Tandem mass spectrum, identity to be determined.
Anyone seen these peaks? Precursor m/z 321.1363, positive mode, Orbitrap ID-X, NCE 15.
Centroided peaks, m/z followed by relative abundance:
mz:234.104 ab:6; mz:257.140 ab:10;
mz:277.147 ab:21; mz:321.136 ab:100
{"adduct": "[M+H]+", "neutral_mass": "320.1285", "precursor_ion": "C15H18FN4O3+", "fragments": "277.147 C14H18FN4O+, 257.140 C14H17N4O+, 234.104 C12H13FN3O+", "neutral_losses": "CO2 (carbon dioxide) to 277.147", "formula": "C15H17FN4O3", "rdbe": "9", "class": "Diazanaphthalenes / Naphthyridines", "groups": "carboxylic acid; secondary amine; pyridine; piperazine; aryl fluoride", "smiles": "CCn1cc(C(=O)O)c(=O)c2cc(F)c(N3CCNCC3)nc21", "name": "enoxacin"}
